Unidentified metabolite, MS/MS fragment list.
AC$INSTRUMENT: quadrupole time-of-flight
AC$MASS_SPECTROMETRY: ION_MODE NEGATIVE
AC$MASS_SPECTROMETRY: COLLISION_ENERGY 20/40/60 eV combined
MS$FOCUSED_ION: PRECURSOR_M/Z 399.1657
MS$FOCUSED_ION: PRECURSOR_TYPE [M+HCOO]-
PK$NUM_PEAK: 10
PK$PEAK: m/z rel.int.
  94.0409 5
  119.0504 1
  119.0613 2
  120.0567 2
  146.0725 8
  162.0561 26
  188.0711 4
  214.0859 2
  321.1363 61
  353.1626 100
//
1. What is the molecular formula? C19H22N4O3
2. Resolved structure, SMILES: COC1CC(CNC(=O)c2ccc3c(c2)COC3)N(c2ccncn2)C1
